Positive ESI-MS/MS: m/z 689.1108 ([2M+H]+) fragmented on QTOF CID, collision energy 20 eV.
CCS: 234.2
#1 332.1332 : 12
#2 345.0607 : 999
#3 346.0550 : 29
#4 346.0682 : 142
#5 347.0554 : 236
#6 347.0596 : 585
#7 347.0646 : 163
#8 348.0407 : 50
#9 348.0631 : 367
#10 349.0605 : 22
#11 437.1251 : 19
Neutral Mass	344.0524
Formula	C17H17BrN2O
